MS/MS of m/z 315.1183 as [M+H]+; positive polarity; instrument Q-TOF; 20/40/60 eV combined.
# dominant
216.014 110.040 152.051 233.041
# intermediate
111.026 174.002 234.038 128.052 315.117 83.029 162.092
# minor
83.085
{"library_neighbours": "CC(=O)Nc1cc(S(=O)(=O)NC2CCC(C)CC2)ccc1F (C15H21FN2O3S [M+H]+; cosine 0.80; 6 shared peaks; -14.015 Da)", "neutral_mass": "314.1100", "candidate_formulas": "C16H23ClO2S (+0.9 ppm), C13H18N2O7 (-1.2 ppm), C14H19FN2O3S (+3.1 ppm), C15H12F2N6 (+6.0 ppm), C13H18F4O4 (-9.9 ppm); 53 CHNOPSFCl formulas within 10 ppm", "formula": "C14H19FN2O3S", "fragments": "233.041 C8H10FN2O3S+, 216.014 C8H7FNO3S+, 174.002 C6H5FNO2S+, 152.051 C8H7FNO+, 110.040 C6H5FN+", "smiles": "c1(NC(C)=O)cc(S(=O)(=O)NC2CCCC2C)ccc1F"}
